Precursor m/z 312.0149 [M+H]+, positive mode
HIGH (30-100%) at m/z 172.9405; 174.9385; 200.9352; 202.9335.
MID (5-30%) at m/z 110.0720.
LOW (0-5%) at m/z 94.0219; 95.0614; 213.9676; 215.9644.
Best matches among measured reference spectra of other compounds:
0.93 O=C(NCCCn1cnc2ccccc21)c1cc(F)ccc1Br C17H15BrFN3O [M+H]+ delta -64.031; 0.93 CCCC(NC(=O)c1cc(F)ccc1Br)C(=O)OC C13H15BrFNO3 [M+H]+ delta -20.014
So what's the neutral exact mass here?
311.0070
Which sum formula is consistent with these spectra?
C12H11BrFN3O
What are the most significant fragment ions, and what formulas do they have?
200.9352 C7H3BrFO+; 172.9405 C6H3BrF+
Loss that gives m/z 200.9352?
C5H9N3
Putative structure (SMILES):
CN(C(=O)c1ccc(F)c(Br)c1)c1cnn(C)c1
State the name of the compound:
3-bromo-4-fluoro-N-methyl-N-(1-methyl-1H-pyrazol-4-yl)benzamide
Instrument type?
Bruker timsTOF Pro 2
Which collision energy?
40 eV
CCS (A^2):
165.8
